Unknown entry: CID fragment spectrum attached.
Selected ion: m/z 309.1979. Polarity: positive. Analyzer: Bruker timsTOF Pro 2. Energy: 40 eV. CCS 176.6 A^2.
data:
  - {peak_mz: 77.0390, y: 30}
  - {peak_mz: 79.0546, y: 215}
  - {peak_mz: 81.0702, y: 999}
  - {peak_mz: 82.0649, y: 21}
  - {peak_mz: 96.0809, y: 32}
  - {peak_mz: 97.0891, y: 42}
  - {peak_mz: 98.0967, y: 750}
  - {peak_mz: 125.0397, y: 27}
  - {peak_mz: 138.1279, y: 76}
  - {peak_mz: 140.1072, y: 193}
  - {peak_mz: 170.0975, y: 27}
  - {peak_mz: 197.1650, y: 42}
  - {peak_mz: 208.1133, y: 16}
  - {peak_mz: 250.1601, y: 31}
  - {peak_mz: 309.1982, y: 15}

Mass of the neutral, [M+H]+ basis: 309.1979 - 1.0073 = 308.1906 Da
Even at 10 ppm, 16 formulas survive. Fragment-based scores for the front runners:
C17H25FN2O2 +2.0 ppm, 100%
C17H28N2OS -5.2 ppm, 96%
C20H24N2O +5.7 ppm, 96%
C10H22F2N8O +7.0 ppm, 96%
C12H28N4O3S +7.8 ppm, 88%
Fragment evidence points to C17H25FN2O2; deviation +2.0 ppm, 6 rings plus double bonds.
Working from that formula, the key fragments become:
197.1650 C11H21N2O+, loss of C6H5FO
140.1072 C8H14NO+, loss of C9H12FNO
138.1279 C9H16N+, loss of C8H10FNO2
98.0967 C6H12N+, loss of C11H14FNO2
97.0891 C6H11N+, loss of C11H15FNO2
81.0702 C6H9+, loss of C11H17FN2O2
79.0546 C6H7+, loss of C11H19FN2O2
Assign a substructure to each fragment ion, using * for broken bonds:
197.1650 *C(C)CNC1CCC(NC(C)=O)CC1
140.1072 *C1CCC(NC(C)=O)CC1
138.1279 *C(C)CNC1CCC(*)CC1
81.0702 *C1CCC(*)CC1
Identified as N-(4-{[2-(3-fluorophenoxy)propyl]amino}cyclohexyl)acetamide (C17H25FN2O2); SMILES: N(C(C)=O)C1CCC(NCC(C)Oc2cccc(F)c2)CC1
Closely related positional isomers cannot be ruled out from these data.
